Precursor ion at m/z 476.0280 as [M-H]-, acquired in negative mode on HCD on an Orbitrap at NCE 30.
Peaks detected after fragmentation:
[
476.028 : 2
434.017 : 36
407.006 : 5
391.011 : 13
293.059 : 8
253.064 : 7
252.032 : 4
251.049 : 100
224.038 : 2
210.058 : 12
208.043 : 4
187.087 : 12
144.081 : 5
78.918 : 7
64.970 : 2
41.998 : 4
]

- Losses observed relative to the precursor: C2H2O (ketene) to 434.017
- What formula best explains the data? C20H20BrN3O4S
- Identify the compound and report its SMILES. S(=O)(=O)(NCc1ccc(Br)cc1)c1cc(-c2c(C)noc2NC(C)=O)ccc1C
- What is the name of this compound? N-[4-(3-{[(4-BROMOPHENYL)METHYL]SULFAMOYL}-4-METHYLPHENYL)-3-METHYL-1,2-OXAZOL-5-YL]ACETAMIDE
